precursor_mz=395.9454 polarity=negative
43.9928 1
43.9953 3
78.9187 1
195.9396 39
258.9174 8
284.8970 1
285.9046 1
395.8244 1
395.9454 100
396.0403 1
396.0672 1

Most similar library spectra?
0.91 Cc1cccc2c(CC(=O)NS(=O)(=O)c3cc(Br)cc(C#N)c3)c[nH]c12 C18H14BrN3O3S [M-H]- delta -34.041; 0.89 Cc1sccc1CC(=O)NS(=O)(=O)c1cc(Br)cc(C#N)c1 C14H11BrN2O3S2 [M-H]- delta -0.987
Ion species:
[M-H]-
Elemental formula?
C14H9BrFN3O3S
Predicted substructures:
amide, nitrile, sulfonamide, benzene ring, pyridine, aryl fluoride, aryl bromide
Assigned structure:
N#Cc1cc(Br)cc(S(=O)(=O)NC(=O)Cc2ccc(F)cn2)c1
Instrument:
Orbitrap ID-X
CE:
20% (normalized)
